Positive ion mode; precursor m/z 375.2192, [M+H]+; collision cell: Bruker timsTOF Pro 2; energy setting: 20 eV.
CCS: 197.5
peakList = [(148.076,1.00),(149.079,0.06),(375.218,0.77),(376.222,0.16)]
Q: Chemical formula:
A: C23H26N4O
Q: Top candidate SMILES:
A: CN(C)c1ccc(C(=O)N2CCN(Cc3cccc4cccnc34)CC2)cc1
Q: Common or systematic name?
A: N,N-dimethyl-4-{4-[(quinolin-8-yl)methyl]piperazine-1-carbonyl}aniline
